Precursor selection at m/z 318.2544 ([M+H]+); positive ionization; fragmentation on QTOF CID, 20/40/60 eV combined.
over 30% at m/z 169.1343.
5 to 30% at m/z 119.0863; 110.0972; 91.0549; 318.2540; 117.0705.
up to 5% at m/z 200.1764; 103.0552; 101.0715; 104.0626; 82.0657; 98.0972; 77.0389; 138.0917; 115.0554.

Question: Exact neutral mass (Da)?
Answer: 317.2467
Question: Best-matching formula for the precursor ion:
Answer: C19H32N3O+
Question: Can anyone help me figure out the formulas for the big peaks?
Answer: 169.1343 C9H17N2O+, 119.0863 C9H11+, 117.0705 C9H9+, 110.0972 C7H12N+, 91.0549 C7H7+
Question: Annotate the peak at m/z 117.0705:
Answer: C9H9+
Question: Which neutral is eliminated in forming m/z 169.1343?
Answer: C10H15N
Question: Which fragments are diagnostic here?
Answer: 91.0549 = benzyl/tropylium
Question: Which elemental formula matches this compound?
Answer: C19H31N3O
Question: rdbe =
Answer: 6
Question: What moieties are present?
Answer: amide; tertiary amine; benzene ring; piperidine
Question: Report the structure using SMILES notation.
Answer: CNC(=O)CN1CCC(CN(C)C(C)c2cccc(C)c2)CC1
